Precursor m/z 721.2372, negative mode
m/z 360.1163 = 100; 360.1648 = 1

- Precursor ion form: [2M-H]-
- Assigned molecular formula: C18H17F2N3O3
- MS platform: Bruker timsTOF Pro 2
- Which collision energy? 20 eV
- CCS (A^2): 242.5
